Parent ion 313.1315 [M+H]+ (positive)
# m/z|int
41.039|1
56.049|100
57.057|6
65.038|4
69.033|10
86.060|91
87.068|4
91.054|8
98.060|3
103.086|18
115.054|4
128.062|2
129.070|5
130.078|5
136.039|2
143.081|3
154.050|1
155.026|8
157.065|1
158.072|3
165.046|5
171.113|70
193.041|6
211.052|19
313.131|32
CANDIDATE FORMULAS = C12H24O7S (-0.2 ppm), C15H21ClN2O3 (+0.5 ppm), C11H19F3N4OS (+3.4 ppm); 19 CHNOPSFCl formulas within 5 ppm
FORMULA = C15H21ClN2O3
FRAGMENTS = 211.052 C11H12ClO2+, 171.113 C8H15N2O2+, 103.086 C4H11N2O+, 86.060 C4H8NO+, 56.049 C3H6N+
SMILES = Cc1cc(Cl)ccc1OCCCC(=O)NN1CCOCC1
INSTRUMENT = Orbitrap ID-X, MSn scans merged into one pseudo-MS2
COLLISION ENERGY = NCE 20/30/40/60 merged
